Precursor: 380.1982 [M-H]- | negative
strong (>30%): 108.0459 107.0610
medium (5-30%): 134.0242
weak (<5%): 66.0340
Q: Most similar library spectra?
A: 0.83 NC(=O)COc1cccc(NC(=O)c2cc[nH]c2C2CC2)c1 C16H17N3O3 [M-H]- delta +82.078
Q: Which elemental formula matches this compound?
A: C22H27N3O3
Q: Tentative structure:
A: CCCNC(=O)Nc1cccc(OCC(=O)NC2CCCc3ccccc32)c1
Q: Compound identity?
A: 2-{3-[(propylcarbamoyl)amino]phenoxy}-N-(1,2,3,4-tetrahydronaphthalen-1-yl)acetamide
Q: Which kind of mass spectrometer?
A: Bruker timsTOF Pro 2
Q: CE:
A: 60 eV
Q: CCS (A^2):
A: 192.1
